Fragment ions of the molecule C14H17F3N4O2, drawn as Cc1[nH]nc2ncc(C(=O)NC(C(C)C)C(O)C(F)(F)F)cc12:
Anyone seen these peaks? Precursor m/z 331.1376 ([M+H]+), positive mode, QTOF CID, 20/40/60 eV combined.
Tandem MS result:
104.0499:2 105.0496:3[C5H7F2+] 106.0623:3 132.0560:10[C7H6N3+] 133.0637:37 150.0665:11 162.0667:12[C8H8N3O+] 177.0776:10[C8H9N4O+] 201.0779:4 331.1384:100[C14H18F3N4O2+]
